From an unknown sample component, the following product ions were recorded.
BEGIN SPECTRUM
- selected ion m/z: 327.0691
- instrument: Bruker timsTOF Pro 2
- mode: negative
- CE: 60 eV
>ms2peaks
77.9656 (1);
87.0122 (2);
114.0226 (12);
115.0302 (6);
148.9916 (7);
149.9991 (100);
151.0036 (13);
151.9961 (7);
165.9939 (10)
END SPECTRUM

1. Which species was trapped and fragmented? [M-H]-
2. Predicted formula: C13H17ClN4O2S
3. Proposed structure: CN(C)CC1CN(S(=O)(=O)c2c[nH]c3ncc(Cl)cc23)C1
